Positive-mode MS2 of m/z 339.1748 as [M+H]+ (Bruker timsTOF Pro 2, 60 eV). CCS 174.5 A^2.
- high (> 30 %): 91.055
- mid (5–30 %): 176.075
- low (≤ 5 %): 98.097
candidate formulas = C7H22ClF3N10 (+1.7 ppm), C17H26N2O3S (+3.3 ppm), C15H28FO5P (+5.0 ppm); 42 CHNOPSFCl formulas within 10 ppm
formula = C17H26N2O3S
fragments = 176.075 C7H14NO2S+; 98.097 C6H12N+; 91.055 C7H7+
name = N-[(1-methanesulfonylpiperidin-4-yl)methyl]-2-methyl-3-phenylpropanamide
smiles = CC(Cc1ccccc1)C(=O)NCC1CCN(S(C)(=O)=O)CC1
